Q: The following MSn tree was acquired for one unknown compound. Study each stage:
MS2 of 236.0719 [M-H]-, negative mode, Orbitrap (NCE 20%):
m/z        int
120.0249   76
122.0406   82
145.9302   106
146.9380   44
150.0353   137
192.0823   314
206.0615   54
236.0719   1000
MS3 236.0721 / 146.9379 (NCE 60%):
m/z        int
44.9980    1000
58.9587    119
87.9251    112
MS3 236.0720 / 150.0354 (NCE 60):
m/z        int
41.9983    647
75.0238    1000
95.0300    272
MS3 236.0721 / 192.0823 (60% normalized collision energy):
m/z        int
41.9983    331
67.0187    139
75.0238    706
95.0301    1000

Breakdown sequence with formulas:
C12H11FNO3-, minus CO2 gives C11H11FNO-
FORMULA	C12H12FNO3
SMILES	O=C(O)C1CC(=O)N(Cc2cccc(F)c2)C1
